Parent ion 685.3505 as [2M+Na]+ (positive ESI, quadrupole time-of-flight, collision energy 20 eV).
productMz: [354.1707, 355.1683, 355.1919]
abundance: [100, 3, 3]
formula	C17H22FN5O
precursor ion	C34H44F2N10NaO2+
